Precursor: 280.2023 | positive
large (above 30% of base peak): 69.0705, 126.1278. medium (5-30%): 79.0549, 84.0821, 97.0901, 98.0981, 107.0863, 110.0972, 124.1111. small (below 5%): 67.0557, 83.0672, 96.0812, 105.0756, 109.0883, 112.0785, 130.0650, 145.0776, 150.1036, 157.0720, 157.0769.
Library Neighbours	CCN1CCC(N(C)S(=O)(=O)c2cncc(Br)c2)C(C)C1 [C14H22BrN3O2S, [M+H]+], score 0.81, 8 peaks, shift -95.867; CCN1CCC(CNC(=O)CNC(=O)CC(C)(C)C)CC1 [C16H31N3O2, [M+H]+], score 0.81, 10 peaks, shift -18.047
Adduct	[M+H]+
Neutral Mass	279.1947
Formula	C15H25N3O2
Precursor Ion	C15H26N3O2+
Fragments	126.1278 C8H16N+, 124.1111 C8H14N+, 107.0863 C8H11+, 98.0981 C6H12N+, 97.0901 C6H11N+, 84.0821 C5H10N+, 79.0549 C6H7+, 69.0705 C5H9+
Groups	amide, primary amine, tertiary amine, piperidine, furan
Smiles	CCN1CCC(N(C)C(=O)c2ccc(CN)o2)C(C)C1
Instrument	Bruker timsTOF Pro 2
Collision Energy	40 eV
Ccs	167.5
